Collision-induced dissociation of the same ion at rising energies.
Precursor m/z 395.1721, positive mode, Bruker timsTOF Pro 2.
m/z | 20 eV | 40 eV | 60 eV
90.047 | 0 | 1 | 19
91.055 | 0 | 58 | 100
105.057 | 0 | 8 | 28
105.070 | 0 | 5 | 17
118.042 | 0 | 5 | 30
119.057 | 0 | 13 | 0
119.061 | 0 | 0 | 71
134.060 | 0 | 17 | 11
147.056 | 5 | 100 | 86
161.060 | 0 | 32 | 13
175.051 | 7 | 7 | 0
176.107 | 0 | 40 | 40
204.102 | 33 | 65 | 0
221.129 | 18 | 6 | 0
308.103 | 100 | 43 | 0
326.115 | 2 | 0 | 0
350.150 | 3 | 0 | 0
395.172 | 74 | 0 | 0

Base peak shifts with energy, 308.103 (C17H14N3O3+) first, then 91.055 (C7H7+) at the top of the ramp.
{"adduct": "[M+H]+", "formula": "C21H22N4O4", "name": "N-{[4-(morpholine-4-carbonyl)phenyl]methyl}-2-(2-oxo-2,3-dihydro-1H-1,3-benzodiazol-1-yl)acetamide", "smiles": "O=C(Cn1c(=O)[nH]c2ccccc21)NCc1ccc(C(=O)N2CCOCC2)cc1"}
